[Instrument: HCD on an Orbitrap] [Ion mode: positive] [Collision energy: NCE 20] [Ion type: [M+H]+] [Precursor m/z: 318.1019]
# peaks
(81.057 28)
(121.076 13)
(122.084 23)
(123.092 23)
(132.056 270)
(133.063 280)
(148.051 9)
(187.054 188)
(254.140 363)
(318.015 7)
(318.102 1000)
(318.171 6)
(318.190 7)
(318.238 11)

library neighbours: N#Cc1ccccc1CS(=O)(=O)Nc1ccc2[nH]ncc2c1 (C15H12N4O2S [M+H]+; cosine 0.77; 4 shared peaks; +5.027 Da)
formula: C14H15N5O2S
fragments: 187.054 C7H11N2O2S+, 133.063 C7H7N3+, 132.056 C7H6N3+
rdbe: 10
smiles: Cn1nc(C2CC2)cc1S(=O)(=O)Nc1cccc2[nH]ncc12
name: 3-cyclopropyl-N-(1H-indazol-4-yl)-1-methyl-1H-pyrazole-5-sulfonamide
